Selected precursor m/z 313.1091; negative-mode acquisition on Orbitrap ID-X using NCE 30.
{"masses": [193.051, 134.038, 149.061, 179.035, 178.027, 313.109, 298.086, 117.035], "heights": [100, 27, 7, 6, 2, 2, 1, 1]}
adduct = [M-H]-
neutral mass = 314.1154
candidate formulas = C19H22S2 (+0.3 ppm), C15H19FO6 (-0.6 ppm), C14H14F4N4 (+2.9 ppm), C18H18O5 (+3.0 ppm), C16H20F2O2S (+3.7 ppm); 25 CHNOPSFCl formulas within 5 ppm
formula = C18H18O5
precursor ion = C18H17O5-
diagnostic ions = 179.035 = caffeate
class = Phenylpropanoids and polyketides / Cinnamic acids and derivatives
smiles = COc1cc(C=CC(=O)OCCc2ccc(O)cc2)ccc1O
name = p-Hydroxyphenethyl trans-ferulate
main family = Apiaceae
